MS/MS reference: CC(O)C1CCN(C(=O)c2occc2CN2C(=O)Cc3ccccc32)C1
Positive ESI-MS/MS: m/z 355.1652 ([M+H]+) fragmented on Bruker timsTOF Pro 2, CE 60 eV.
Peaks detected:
# dominant
109.029
# intermediate
212.072; 91.056; 184.077; 194.061
# minor
156.081; 129.071; 81.035; 118.066; 125.024
CCS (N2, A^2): 184.7
